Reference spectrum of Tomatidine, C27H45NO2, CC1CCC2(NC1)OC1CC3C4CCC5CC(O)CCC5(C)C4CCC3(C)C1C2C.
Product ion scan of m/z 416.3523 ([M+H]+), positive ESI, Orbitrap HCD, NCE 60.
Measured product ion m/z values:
70.065(0.25) = C4H8N+;
105.070(0.15) = C8H9+;
107.085(0.13) = C8H11+;
119.085(0.22) = C9H11+;
124.112(0.11) = C8H14N+;
126.128(0.10) = C8H16N+;
145.101(0.09) = C11H13+;
147.117(0.21) = C11H15+;
159.117(0.16) = C12H15+;
161.133(1.00) = C12H17+;
173.133(0.09) = C13H17+;
255.212(0.15) = C19H27+
